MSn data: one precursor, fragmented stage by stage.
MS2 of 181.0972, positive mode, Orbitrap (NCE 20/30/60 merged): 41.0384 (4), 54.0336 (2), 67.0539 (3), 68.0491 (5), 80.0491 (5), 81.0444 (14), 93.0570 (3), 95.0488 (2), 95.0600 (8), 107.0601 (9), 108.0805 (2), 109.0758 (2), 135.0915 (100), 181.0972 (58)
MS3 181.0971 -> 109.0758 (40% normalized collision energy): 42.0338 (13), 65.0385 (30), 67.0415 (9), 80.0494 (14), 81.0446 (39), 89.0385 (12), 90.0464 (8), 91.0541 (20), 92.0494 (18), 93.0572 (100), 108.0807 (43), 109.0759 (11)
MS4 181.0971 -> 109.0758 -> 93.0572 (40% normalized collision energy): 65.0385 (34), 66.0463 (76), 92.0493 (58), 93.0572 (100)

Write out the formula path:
C9H13N2O2+ -(C3H4O2)-> C6H9N2+ -(H2N)-> C6H7N+
adduct	[M+H]+
formula	C9H12N2O2
smiles	OC(=O)C(C)n1ccc(C2CC2)n1
name	2-(3-cyclopropyl-1H-pyrazol-1-yl)propanoic acid
